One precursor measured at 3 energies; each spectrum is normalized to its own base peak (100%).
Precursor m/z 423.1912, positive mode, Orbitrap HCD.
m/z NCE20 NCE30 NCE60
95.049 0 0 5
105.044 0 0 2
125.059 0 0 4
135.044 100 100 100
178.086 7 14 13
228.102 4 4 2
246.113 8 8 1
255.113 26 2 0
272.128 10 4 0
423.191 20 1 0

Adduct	[M+H]+
Fragments	255.113 C15H15N2O2+; 178.086 C10H12NO2+; 135.044 C8H7O2+
Formula	C24H26N2O5
Smiles	COc1ccc(C(=O)N2CCn3cccc3C2c2cc(OC)c(OC)c(OC)c2)cc1
